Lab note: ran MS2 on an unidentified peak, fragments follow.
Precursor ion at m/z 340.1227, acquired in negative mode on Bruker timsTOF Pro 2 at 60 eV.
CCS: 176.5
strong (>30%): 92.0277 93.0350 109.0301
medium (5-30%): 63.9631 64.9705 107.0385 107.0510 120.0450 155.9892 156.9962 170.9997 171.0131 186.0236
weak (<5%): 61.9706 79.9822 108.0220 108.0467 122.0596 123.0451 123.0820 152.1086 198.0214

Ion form [M-H]-; neutral M computed as 340.1227 + 1.0073 = 341.1300.
At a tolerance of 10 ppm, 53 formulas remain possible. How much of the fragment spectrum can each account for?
C16H23NO5S +0.8 ppm, 100%
C10H24N5O4PS +3.9 ppm, 100%
C9H20FN7O4S +5.4 ppm, 100%
Rather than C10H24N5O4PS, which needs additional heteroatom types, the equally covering C16H23NO5S is selected (+0.8 ppm, RDBE 6).
Interpretation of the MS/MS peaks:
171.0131 C7H7O3S-, loss of C9H15NO2
170.9997 C6H5NO3S-, loss of C10H17O2
109.0301 C6H5O2-, loss of C10H17NO3S
107.0510 C7H7O-, loss of C9H15NO4S
107.0385 C6H5NO-, loss of C10H17O4S
93.0350 C6H5O-, loss of C10H17NO4S
92.0277 C6H4O-, loss of C10H18NO4S
Annotation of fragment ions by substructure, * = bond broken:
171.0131 *S(=O)(=O)c1cccc(OC)c1
107.0510 *c1cccc(OC)c1
93.0350 *Oc1cccc(*)c1
92.0277 *Oc1cccc(*)c1
ID: c1(OC)cccc(S(=O)(=O)N2CCCCC2CCCC(=O)O)c1  FORMULA: C16H23NO5S
